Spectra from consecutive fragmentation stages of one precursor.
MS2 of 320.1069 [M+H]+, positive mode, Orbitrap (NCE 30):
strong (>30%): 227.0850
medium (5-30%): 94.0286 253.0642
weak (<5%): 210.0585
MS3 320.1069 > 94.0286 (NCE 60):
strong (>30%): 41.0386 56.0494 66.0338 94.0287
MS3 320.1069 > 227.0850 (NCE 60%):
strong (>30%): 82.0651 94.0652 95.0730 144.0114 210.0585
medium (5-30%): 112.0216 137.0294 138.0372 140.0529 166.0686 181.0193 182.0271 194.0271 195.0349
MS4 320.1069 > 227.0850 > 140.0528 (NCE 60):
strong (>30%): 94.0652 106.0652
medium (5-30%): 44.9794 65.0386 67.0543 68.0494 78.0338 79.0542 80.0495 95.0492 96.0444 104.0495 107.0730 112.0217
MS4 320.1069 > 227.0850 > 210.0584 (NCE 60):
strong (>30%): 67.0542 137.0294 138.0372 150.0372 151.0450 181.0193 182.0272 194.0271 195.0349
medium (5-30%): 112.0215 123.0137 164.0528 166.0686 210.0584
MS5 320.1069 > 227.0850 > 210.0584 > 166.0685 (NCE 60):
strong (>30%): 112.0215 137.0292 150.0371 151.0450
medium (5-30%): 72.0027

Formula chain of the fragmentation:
C15H18N3O3S+ -(C10H14N2O2S)-> C5H4NO+
C15H18N3O3S+ -(C5H3NO)-> C10H15N2O2S+ -(C3H5NO2)-> C7H10NS+
C15H18N3O3S+ -(C5H3NO)-> C10H15N2O2S+ -(H3N)-> C10H12NO2S+ -(CO2)-> C9H12NS+
Formula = C15H17N3O3S
Smiles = Cc1nc(C2CCN(C(=O)c3ccc[nH]3)CC2)sc1C(=O)O
Name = 4-methyl-2-[1-(1H-pyrrole-2-carbonyl)piperidin-4-yl]-1,3-thiazole-5-carboxylic acid
